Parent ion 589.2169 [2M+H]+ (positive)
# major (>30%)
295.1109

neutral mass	294.1038
formula	C14H18N2O3S
precursor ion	C28H37N4O6S2+
fragments	295.1109 C14H19N2O3S+
rdbe	7
instrument	Bruker timsTOF Pro 2
collision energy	20 eV
ccs	228.4
